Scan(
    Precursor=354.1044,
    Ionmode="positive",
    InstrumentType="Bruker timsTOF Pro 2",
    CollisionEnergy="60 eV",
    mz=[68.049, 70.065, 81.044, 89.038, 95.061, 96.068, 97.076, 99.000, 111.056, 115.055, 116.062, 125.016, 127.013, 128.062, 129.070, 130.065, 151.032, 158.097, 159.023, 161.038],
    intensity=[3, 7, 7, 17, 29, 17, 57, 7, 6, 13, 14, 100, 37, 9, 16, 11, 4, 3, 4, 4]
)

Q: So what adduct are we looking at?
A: [M+H]+
Q: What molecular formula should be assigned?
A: C16H20ClN3O2S
Q: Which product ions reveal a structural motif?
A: 125.016 = chlorobenzyl; 70.065 = pyrrolinium (proline/pyrrolidine immonium)
Q: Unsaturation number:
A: 8
Q: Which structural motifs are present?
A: sulfonamide, benzene ring, pyrrolidine, pyrazole, aryl chloride
Q: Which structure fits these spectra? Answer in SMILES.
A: Cc1cnn(C)c1S(=O)(=O)N1CCCC1Cc1ccccc1Cl
